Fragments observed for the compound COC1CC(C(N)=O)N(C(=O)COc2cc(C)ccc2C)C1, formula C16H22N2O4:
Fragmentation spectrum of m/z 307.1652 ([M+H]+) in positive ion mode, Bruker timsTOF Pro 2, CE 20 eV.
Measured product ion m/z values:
**+++ over 30%** 100.0759, 234.1498, 262.1443
**++ 5 to 30%** 135.0812, 159.0819, 202.1246
**+ up to 5%** 163.0751
CCS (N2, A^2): 170.0
